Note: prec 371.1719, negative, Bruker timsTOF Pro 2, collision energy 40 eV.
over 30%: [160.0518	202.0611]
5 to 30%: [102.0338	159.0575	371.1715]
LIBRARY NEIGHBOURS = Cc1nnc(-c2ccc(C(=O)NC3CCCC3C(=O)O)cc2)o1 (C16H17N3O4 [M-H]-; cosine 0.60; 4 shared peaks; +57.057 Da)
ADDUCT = [M-H]-
FORMULA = C19H24N4O4
GROUPS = amide, methoxy, carbamate, benzene ring, piperidine
SMILES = C1CC(C(C)NC(=O)c2ccccc2-c2nnc(C)o2)CCN1C(=O)OC
